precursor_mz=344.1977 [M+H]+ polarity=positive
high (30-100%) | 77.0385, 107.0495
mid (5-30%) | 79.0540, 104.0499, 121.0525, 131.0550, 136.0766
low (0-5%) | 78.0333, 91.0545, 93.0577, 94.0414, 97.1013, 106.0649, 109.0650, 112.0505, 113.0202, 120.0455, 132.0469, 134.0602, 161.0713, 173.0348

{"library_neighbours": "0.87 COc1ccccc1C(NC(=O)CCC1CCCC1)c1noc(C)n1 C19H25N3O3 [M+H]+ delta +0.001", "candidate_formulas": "C17H30NO4P (-2.4 ppm), C19H25N3O3 (+2.4 ppm), C16H29N3O3S (-7.4 ppm), C14H23F2N7O (-8.1 ppm), C12H30N3O6P (+9.3 ppm); 39 CHNOPSFCl formulas within 10 ppm", "formula": "C19H25N3O3", "precursor_ion": "C19H26N3O3+", "fragments": "136.0766 C8H10NO+; 132.0469 C8H6NO+; 107.0495 C7H7O+; 104.0499 C7H6N+; 79.0540 C6H7+; 77.0385 C6H5+", "diagnostic_ions": "91.0545 = benzyl/tropylium, 77.0385 = phenyl", "smiles": "COc1ccccc1C(NC(=O)CC1CCCCC1)c1noc(C)n1", "instrument": "Bruker timsTOF Pro 2", "collision_energy": "60 eV", "ccs": "184.0"}
